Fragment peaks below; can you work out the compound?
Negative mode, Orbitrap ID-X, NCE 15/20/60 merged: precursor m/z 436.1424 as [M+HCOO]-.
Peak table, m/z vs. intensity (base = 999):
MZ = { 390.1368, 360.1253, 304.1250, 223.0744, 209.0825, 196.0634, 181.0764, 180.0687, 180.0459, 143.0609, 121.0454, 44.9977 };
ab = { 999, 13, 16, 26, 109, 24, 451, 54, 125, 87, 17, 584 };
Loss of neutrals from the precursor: CH2O2 (formic acid from the adduct) to 390.1368. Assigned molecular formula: C21H18FN5O2. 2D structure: c1cc(C(CO)NC(=O)c2nnn(-c3cccc4cnccc34)c2C)ccc1F.
